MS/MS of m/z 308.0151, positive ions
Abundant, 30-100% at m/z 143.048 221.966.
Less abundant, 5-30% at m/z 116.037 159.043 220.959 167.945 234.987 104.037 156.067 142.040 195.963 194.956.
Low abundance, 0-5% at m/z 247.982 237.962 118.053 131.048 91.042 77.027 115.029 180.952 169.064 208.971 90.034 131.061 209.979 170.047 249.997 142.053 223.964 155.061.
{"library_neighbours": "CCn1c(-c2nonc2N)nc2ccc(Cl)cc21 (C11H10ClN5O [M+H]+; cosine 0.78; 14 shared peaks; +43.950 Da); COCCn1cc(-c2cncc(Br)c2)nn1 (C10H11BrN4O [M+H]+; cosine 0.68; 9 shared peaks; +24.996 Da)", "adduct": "[M+H]+", "formula": "C11H10BrN5O", "smiles": "CCn1c(-c2nonc2N)nc2cc(Br)ccc21", "instrument": "Bruker timsTOF Pro 2", "collision_energy": "60 eV", "ccs": "158.8"}
